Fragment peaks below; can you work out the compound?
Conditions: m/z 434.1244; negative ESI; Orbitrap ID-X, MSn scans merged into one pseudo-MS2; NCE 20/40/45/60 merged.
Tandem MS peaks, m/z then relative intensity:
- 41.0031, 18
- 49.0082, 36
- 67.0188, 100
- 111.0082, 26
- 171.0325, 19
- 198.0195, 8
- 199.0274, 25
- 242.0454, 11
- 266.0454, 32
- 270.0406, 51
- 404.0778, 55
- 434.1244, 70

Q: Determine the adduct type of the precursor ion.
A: [M-H]-
Q: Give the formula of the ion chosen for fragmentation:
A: C24H20NO7-
Q: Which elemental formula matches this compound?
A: C24H21NO7
Q: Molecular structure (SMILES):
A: COc1cc(-c2c(NC(=O)c3ccco3)oc3c(C)cccc3c2=O)cc(OC)c1OC
